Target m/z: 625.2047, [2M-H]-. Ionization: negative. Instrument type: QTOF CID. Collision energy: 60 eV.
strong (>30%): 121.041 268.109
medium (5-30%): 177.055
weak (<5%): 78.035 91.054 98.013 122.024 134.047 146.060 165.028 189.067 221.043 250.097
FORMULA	C16H15N3O4
PRECURSOR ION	C32H29N6O8-
SMILES	NC(=O)C(Cc1ccccc1)NC(=O)c1ccnc(C(=O)O)c1
